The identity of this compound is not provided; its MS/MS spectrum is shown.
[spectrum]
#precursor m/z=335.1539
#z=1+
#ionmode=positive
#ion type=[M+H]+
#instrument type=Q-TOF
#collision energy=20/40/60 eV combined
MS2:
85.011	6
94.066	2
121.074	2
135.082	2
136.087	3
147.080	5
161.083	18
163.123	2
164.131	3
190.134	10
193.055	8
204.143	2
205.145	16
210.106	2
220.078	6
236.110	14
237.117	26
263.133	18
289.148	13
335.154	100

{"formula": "C16H22N4O2S", "smiles": "CCCCc1c(C)nc2nc(SC3CC(C)OC3=O)nn2c1C", "name": "3-({6-butyl-5,7-dimethyl-[1,2,4]triazolo[1,5-a]pyrimidin-2-yl}sulfanyl)-5-methyloxolan-2-one"}
